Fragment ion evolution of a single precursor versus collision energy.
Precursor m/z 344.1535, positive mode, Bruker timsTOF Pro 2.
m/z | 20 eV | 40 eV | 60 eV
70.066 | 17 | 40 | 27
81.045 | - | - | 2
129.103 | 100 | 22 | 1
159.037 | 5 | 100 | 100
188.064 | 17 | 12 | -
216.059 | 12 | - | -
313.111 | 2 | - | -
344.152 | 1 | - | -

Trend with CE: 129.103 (C6H13N2O+) dominant early, 159.037 (C6H5F2N2O+) dominant late.
1. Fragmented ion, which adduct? [M+H]+
2. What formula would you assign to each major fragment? 216.059 C8H8F2N3O2+, 188.064 C7H8F2N3O+, 159.037 C6H5F2N2O+, 129.103 C6H13N2O+, 70.066 C4H8N+
3. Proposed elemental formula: C14H19F2N5O3
4. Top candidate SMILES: CNC(=O)C1CCCN1C(=O)CNC(=O)c1cc(C(F)F)n(C)n1
